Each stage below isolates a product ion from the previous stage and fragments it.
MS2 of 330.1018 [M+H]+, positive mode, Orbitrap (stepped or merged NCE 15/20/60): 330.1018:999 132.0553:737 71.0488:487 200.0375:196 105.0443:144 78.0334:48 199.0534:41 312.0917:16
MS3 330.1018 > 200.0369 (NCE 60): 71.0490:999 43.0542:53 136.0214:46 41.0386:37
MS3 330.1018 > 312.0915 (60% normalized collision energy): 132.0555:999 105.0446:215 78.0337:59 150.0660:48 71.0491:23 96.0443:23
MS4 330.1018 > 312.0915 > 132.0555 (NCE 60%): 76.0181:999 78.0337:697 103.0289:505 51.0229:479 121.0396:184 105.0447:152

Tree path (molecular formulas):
C15H16N5O2S+ -(H2O)-> C15H14N5OS+ -(C8H8N2OS)-> C7H6N3+
{"formula": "C15H15N5O2S", "name": "N-({3H-imidazo[4,5-b]pyridin-2-yl}methyl)-2-(oxolan-2-yl)-1,3-thiazole-4-carboxamide", "smiles": "O=C(NCc1nc2ncccc2[nH]1)c1csc(C2CCCO2)n1"}
